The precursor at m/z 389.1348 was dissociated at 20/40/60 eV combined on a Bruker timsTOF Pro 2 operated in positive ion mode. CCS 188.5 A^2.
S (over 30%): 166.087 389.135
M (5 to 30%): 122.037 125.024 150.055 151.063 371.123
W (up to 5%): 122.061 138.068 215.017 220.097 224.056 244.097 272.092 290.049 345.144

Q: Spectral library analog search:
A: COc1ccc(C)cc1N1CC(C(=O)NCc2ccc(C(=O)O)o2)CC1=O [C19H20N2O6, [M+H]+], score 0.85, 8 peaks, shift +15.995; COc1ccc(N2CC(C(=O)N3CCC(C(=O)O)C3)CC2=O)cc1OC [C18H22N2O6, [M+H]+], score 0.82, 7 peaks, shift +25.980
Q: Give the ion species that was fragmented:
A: [M+H]+
Q: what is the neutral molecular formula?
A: C19H20N2O7
Q: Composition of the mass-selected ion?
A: C19H21N2O7+
Q: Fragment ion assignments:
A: 371.123 C19H19N2O6+, 166.087 C9H12NO2+, 151.063 C8H9NO2+
Q: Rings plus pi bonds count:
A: 11
Q: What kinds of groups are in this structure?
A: carboxylic acid; amide; lactam; methoxy; benzene ring; furan
Q: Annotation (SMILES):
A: COc1ccc(N2CC(C(=O)NCc3ccc(C(=O)O)o3)CC2=O)cc1OC
